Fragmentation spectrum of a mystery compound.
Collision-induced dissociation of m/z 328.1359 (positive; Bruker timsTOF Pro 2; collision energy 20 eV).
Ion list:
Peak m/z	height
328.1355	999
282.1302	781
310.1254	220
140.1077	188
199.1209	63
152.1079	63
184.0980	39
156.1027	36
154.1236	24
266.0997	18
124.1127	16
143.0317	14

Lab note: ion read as [M+H]+, so M = 328.1359 - 1.0073 = 327.1286 Da.
formula_candidates=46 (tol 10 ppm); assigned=C16H19F2NO4; error=+1.3 ppm; rdbe=7
Explaining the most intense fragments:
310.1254 C16H18F2NO3+, loss of water (H2O)
282.1302 C15H18F2NO2+, loss of formic acid (or H2O + CO) (CH2O2)
199.1209 C10H17NO3+, loss of C6H3F2O
156.1027 C8H14NO2+, loss of C8H6F2O2
140.1077 C8H14NO+, loss of C8H6F2O3
Structural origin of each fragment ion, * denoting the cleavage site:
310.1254 *C(=O)CC1CCCN(C(=O)COc2ccc(F)cc2F)CC1
282.1302 *CC1CCCN(C(=O)COc2ccc(F)cc2F)CC1
199.1209 *CC(=O)N1CCCC(CC(=O)O)CC1
156.1027 *N1CCCC(CC(=O)O)CC1
These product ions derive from O=C(O)CC1CCCN(C(=O)COc2ccc(F)cc2F)CC1, molecular formula C16H19F2NO4.
